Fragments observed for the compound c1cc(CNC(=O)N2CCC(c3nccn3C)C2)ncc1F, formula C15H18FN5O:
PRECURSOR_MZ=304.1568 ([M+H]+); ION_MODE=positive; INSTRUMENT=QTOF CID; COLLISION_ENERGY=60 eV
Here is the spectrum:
m/z = 81.046, 83.030, 83.061, 90.035, 94.066, 95.061, 96.068, 107.061, 109.077, 110.041, 118.053, 119.061, 120.069, 121.076, 122.084, 123.092, 133.076, 135.092, 152.119, 178.098
height = 8.1, 21.9, 12.9, 7.7, 3.0, 38.2, 15.9, 23.5, 12.4, 100.0, 3.6, 16.4, 27.6, 23.6, 8.8, 80.2, 31.2, 30.0, 3.9, 4.6
CCS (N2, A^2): 167.4
